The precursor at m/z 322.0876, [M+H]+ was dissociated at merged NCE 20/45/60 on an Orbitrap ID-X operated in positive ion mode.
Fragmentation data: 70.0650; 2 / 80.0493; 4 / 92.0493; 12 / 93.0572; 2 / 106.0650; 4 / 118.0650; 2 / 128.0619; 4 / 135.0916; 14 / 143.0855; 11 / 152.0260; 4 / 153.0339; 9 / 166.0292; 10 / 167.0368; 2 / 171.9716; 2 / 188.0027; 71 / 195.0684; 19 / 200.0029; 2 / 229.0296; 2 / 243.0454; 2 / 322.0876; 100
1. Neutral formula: C16H17Cl2N3
2. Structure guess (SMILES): Clc1cccc(N2CCN(Cc3ccncc3)CC2)c1Cl
3. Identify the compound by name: 1-(2,3-dichlorophenyl)-4-[(pyridin-4-yl)methyl]piperazine
